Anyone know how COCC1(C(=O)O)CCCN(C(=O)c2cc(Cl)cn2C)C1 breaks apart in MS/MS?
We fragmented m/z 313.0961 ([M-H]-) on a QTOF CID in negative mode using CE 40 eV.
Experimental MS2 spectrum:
peaks = [(92.050,0.024,"C6H6N-"),(99.996,0.256,"C4H3ClN-"),(114.012,1.000,"C5H5ClN-"),(122.061,0.148,"C7H8NO-"),(139.991,0.033,"C6H3ClNO-"),(237.080,0.494,"C12H14ClN2O-")]
Collision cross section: 170.7
